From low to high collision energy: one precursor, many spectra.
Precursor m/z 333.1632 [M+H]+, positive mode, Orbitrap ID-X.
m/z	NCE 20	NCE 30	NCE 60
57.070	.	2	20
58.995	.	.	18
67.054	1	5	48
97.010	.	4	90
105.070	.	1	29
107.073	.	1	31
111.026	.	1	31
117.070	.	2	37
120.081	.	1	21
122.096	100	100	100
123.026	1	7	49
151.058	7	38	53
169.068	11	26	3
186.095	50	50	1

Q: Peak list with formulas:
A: 186.095 C9H16NOS+; 169.068 C9H13OS+; 151.058 C9H11S+; 123.026 C7H7S+; 122.096 C8H12N+; 120.081 C8H10N+; 111.026 C6H7S+; 107.073 C7H9N+
Q: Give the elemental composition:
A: C18H24N2O2S
Q: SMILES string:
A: Cc1ccc(NC(=O)NCCC(CCO)c2cccs2)cc1C
